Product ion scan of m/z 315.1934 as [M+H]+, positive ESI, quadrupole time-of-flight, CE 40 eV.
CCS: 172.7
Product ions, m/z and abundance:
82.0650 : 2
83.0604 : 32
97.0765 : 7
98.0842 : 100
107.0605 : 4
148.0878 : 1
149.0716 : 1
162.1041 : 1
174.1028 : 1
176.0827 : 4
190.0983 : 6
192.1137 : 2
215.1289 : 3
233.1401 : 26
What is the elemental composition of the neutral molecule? C16H22N6O. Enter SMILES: Cc1cc(C(=O)N2CCN(C)C(c3nccn3C)C2)nc(C)n1.
